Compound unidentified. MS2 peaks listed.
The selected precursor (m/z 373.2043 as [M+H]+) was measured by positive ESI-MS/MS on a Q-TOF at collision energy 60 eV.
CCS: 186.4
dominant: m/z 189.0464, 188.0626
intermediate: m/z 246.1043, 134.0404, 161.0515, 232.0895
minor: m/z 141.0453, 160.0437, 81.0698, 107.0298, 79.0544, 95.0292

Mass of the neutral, [M+H]+ basis: 373.2043 - 1.0073 = 372.1970 Da
Candidates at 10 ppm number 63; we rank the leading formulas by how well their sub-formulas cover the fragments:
C20H25FN4O2 +2.3 ppm, 100%
C21H29N2O2P +1.0 ppm, 90%
C14H33ClN4O3S +2.2 ppm, 90%
C13H33N4O4PS +2.7 ppm, 90%
C23H24N4O +5.4 ppm, 85%
The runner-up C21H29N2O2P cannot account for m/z 95.0292, which C20H25FN4O2 explains as C6H4F+.
Formula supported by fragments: C20H25FN4O2, +2.3 ppm, RDBE 10.
Product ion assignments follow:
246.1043 C13H13FN3O+, loss of C7H13NO
232.0895 C12H11FN3O+, loss of C8H15NO
189.0464 C10H6FN2O+, loss of C10H20N2O
188.0626 C10H7FN3+, loss of C10H19NO2
161.0515 C9H6FN2+, loss of C11H20N2O2
160.0437 C9H5FN2+, loss of C11H21N2O2
141.0453 C9H5N2+, loss of C11H21FN2O2
Parts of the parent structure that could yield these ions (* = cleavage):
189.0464 *C(=O)c1ccn(-c2ccc(F)cc2)n1
161.0515 *c1ccn(-c2ccc(F)cc2)n1
160.0437 *c1ccn(-c2ccc(F)cc2)n1
141.0453 *c1ccc(-n2ccc(*)n2)cc1
The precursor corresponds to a C20H25FN4O2 species with structure C12(CCOCC1)CCN(C(=O)c1ccn(-c3ccc(F)cc3)n1)CCN2C.
